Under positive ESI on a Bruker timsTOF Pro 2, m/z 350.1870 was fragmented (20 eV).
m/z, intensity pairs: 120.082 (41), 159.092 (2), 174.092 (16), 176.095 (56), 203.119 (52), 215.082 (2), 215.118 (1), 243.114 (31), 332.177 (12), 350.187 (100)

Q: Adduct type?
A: [M+H]+
Q: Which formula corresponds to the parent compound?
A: C21H23N3O2
Q: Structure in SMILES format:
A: Cc1ccc(N2CCC(Nc3ccc4c(c3)CCCC(=O)N4)C2=O)cc1
Q: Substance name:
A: 7-{[1-(4-methylphenyl)-2-oxopyrrolidin-3-yl]amino}-2,3,4,5-tetrahydro-1H-1-benzazepin-2-one
